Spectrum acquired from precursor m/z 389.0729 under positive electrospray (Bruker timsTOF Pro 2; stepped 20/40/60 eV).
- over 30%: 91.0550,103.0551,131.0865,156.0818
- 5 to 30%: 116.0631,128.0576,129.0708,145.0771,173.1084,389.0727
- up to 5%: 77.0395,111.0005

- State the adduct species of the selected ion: [M+H]+
- What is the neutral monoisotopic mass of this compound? 388.0648
- Which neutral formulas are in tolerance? C9H17F4N2O8P (-0.6 ppm), C10H19ClFN6O3PS (+1.7 ppm), C19H17ClN2O3S (+2.0 ppm), C17H19ClF2N2S2 (+2.6 ppm), C16H19Cl2FN4S (-9.1 ppm); 210 CHNOPSFCl formulas within 10 ppm
- Deduce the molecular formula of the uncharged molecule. C19H17ClN2O3S
- Which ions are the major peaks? 131.0865 C10H11+; 129.0708 C10H9+; 116.0631 C9H8+; 103.0551 C8H7+; 91.0550 C7H7+
- Assigned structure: O=S(=O)(Cc1nc(C2(c3ccccc3)CCC2)no1)c1ccc(Cl)cc1
